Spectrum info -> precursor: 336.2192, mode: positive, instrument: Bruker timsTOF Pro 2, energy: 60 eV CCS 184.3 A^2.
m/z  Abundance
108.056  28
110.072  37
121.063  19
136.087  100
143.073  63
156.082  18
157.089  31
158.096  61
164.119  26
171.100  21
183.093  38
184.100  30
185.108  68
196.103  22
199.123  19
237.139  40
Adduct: [M+H]+
Candidate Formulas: C20H25N5 (+2.8 ppm), C15H31FN3O2P (-5.6 ppm), C16H31ClFN3O (-6.1 ppm), C17H29N5S (-7.3 ppm), C18H35Cl2N (-8.1 ppm); 17 CHNOPSFCl formulas within 10 ppm
Formula: C20H25N5
Fragments: 185.108 C12H13N2+; 143.073 C10H9N+; 136.087 C7H10N3+
Smiles: CCn1cnnc1C1CCN(c2c(C)c(C)nc3ccccc23)CC1
